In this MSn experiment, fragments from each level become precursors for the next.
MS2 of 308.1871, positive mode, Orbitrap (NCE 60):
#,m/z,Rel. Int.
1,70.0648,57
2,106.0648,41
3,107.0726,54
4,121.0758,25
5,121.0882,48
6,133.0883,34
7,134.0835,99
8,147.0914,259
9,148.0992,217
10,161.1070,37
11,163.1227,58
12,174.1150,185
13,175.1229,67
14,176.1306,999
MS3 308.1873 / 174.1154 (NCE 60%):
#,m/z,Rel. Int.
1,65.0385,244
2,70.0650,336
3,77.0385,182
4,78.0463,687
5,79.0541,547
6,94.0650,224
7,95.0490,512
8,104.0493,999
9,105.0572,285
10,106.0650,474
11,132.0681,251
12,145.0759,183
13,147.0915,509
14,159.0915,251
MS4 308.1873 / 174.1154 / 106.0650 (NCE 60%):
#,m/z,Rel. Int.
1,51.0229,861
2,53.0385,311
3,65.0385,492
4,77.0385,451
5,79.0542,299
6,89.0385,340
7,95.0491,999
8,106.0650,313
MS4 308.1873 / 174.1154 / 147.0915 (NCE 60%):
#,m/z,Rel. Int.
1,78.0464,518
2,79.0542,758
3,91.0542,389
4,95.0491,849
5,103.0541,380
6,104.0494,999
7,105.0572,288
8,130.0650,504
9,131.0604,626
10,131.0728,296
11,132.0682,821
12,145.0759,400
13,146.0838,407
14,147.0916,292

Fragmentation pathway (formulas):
C18H22N5+, minus C7H8N3 gives C11H14N2+, minus C4H6N gives C7H8N+
C18H22N5+, minus C7H8N3 gives C11H14N2+, minus C2H3 gives C9H11N2+
Ion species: [M+H]+
Provide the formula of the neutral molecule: C18H21N5
Identify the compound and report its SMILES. Cc1cc(CNc2ccc(C)c(C#N)n2)cc(N2CCCC2)n1
